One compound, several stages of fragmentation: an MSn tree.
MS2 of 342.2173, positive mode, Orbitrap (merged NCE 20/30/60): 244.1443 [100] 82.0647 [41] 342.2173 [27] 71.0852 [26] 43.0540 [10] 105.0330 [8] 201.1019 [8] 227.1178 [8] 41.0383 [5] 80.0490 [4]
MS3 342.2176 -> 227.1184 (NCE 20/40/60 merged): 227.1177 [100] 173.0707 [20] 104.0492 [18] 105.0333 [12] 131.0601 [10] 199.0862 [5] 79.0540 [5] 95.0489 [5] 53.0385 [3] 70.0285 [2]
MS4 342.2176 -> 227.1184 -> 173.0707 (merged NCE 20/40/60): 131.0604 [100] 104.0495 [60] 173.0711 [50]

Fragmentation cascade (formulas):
C20H28N3O2+ -(C6H13NO)-> C14H15N2O+ -(C4H6)-> C10H9N2O+
adduct	[M+H]+
formula	C20H27N3O2
smiles	CCC(CC)C(=O)N1CCC(Cc2nnc(-c3ccccc3)o2)CC1
